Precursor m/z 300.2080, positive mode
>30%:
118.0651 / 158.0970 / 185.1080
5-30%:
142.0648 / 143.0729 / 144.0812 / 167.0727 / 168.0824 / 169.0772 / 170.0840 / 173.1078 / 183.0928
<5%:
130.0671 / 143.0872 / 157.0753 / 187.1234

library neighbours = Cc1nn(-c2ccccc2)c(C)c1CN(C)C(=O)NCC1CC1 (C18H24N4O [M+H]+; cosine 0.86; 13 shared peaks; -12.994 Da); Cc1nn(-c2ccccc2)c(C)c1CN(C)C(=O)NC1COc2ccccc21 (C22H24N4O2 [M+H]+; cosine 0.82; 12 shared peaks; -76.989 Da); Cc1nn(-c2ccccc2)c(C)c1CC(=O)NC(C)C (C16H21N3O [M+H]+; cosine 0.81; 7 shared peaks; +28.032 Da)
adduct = [M+H]+
neutral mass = 299.1998
formula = C18H25N3O
fragments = 185.1080 C12H13N2+, 170.0840 C11H10N2+, 168.0824 C12H10N+
smiles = O(CC)C1CC(NCc2c(C)nn(-c3ccccc3)c2C)C1
instrument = Bruker timsTOF Pro 2
collision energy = 40 eV
ccs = 250.7
